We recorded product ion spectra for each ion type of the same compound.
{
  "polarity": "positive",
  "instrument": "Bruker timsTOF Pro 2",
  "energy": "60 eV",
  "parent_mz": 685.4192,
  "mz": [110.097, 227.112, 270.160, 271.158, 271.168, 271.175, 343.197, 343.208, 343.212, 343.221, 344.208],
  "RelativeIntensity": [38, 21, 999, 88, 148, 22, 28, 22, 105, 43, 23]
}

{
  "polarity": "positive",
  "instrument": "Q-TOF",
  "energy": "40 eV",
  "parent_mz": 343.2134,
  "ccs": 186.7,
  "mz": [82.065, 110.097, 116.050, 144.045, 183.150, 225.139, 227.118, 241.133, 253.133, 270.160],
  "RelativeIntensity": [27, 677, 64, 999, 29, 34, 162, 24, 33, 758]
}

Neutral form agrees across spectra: 342.2060 from 685.4192 as [2M+H]+; 342.2061 from 343.2134 as [M+H]+.
What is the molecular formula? C19H26N4O2
Fragment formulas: from the [2M+H]+ precursor, 343.212 C19H27N4O2+, 270.160 C16H20N3O+, 110.097 C7H12N+
Output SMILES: CN(C)C(=O)CN1CCC(CNC(=O)c2cccc(CC#N)c2)CC1
